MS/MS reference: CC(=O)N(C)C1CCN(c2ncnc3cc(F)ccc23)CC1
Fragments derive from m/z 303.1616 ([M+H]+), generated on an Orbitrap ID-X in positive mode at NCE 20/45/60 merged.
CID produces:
m/e	I(rel)	annotation
56.0494	3	C3H6N+
67.0541	8	C5H7+
70.0650	34	C4H8N+
112.0756	8	C6H10NO+
140.1069	20	C8H14NO+
147.0355	4	C8H4FN2+
149.0511	3	C8H6FN2+
176.0620	80	C9H7FN3+
202.0776	5	C11H9FN3+
230.1089	25	C13H13FN3+
303.1614	100	C16H20FN4O+
